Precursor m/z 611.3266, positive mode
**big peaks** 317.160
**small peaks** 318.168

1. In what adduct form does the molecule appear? [2M+Na]+
2. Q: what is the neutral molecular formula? C14H22N4O3
3. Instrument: Bruker timsTOF Pro 2
4. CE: 20 eV
5. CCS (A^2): 288.5
